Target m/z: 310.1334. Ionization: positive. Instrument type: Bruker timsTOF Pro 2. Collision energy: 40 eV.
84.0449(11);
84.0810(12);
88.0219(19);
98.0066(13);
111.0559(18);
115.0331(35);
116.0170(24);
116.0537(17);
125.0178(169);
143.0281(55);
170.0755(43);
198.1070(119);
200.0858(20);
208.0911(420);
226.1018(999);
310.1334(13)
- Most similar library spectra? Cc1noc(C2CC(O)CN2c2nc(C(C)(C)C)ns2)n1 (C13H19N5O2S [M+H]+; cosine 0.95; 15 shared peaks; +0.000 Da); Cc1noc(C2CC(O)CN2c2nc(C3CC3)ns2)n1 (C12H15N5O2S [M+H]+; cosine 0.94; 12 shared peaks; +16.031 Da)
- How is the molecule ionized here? [M+H]+
- What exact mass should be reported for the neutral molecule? 309.1259
- What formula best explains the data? C13H19N5O2S
- Exercise: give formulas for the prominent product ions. 226.1018 C10H16N3OS+, 208.0911 C10H14N3S+, 198.1070 C9H16N3S+, 170.0755 C7H12N3S+, 125.0178 C5H5N2S+
- functional_groups: alcohol, pyrrolidine
- SMILES: s1nc(C(C)(C)C)nc1N1CC(O)CC1c1nnc(C)o1
